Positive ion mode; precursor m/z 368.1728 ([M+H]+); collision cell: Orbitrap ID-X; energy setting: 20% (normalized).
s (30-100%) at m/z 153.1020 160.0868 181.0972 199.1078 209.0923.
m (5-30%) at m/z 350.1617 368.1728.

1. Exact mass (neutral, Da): 367.1644
2. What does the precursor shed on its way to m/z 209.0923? C9H9N3
3. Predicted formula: C19H21N5O3
4. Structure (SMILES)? O=C(CN1C(=O)NC2(CCCCC2)C1=O)Nc1cccc(-c2cn[nH]c2)c1
